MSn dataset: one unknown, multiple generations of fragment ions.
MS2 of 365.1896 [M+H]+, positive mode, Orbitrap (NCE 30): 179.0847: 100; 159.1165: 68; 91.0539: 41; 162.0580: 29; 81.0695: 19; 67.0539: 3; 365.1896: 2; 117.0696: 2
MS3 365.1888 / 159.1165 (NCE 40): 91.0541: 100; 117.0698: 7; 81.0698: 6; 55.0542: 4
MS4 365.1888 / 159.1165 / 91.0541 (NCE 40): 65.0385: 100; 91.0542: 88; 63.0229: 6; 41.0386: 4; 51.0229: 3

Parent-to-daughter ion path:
C19H29N2O3S+, minus C7H14N2O3S gives C12H15+, minus C5H8 gives C7H7+
Q: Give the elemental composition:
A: C19H28N2O3S
Q: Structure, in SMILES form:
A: C1CC(C(=O)NCC2CCCN2S(C)(=O)=O)CCC1c1ccccc1
Q: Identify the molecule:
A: N-{[(2R)-1-methanesulfonylpyrrolidin-2-yl]methyl}-4-phenylcyclohexane-1-carboxamide
